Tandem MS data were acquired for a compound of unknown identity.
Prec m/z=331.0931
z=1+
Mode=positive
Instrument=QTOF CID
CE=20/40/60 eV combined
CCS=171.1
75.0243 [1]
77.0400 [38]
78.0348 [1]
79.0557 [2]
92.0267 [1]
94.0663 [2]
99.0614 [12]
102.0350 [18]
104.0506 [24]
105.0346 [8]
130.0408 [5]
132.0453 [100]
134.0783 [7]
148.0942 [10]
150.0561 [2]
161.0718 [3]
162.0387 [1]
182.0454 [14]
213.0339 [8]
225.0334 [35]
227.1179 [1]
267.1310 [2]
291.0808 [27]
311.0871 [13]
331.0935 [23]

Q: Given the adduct [M+H]+, what is the neutral mass? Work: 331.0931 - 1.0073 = 330.0858 Da.
With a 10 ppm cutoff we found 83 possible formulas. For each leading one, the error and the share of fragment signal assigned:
C11H17F3N2O4S -0.9 ppm, 95%
C8H16ClFN6O5 +1.1 ppm, 89%
C9H11F5N6O2 -1.6 ppm, 91%
C14H16F2N2O3S +2.6 ppm, 98%
C10H16F2N2O8 -5.0 ppm, 90%
Looks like C14H16F2N2O3S is the answer: fragments fit, +2.6 ppm, RDBE 7.
Explained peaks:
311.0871 C14H16FN2O3S+, loss of hydrogen fluoride (FH)
291.0808 C14H15N2O3S+, loss of F2H2
225.0334 C9H9N2O3S+, loss of C5H8F2
182.0454 C6H10F2NOS+, loss of C8H7NO2
134.0783 C6H10F2N+, loss of C8H7NO3S
99.0614 C6H8F+, loss of C8H9FN2O3S
What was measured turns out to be CC1CN(S(=O)(=O)Cc2noc3ccccc23)CCC1(F)F, i.e. C14H16F2N2O3S.
